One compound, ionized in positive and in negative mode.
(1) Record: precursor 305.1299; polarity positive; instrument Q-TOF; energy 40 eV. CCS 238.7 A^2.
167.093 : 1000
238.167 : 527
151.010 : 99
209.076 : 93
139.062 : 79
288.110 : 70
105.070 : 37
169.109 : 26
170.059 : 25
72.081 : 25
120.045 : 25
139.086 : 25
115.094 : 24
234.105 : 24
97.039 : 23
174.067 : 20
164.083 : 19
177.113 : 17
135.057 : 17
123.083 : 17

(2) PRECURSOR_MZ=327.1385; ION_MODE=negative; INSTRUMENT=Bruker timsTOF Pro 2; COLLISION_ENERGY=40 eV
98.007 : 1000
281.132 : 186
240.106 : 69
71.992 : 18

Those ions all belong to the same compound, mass 282.1407 from 305.1299 as [M+Na]+; 282.1403 from 327.1385 as [M+HCOO]-.
Give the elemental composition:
C14H22N2O2S
Which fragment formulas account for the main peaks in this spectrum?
from the [M+HCOO]- precursor, 281.132 C14H21N2O2S-; 240.106 C12H18NO2S-; 98.007 C4H4NS-
Report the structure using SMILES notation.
Cc1nscc1C(=O)NCC1CCOC1C(C)(C)C
